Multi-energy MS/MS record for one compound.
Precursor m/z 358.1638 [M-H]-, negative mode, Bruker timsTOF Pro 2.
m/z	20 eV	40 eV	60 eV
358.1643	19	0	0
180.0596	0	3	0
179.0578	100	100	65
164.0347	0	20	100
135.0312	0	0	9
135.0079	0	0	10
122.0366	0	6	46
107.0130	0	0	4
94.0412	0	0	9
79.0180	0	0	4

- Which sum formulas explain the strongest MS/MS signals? 179.0578 C7H7N4O2-
- What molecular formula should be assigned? C16H21N7O3
- Propose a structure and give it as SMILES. Cc1nn(C)c(NC(=O)CCn2cnc3c2c(=O)n(C)c(=O)n3C)c1C
- Substance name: 3-(1,3-dimethyl-2,6-dioxo-2,3,6,7-tetrahydro-1H-purin-7-yl)-N-(1,3,4-trimethyl-1H-pyrazol-5-yl)propanamide
